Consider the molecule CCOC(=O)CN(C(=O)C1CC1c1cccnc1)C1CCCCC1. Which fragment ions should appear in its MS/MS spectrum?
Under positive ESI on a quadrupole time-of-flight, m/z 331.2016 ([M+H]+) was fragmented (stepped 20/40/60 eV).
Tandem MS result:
91.055 171
117.058 144
118.066 674
146.061 459
186.149 79
331.202 999
CCS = 189.5
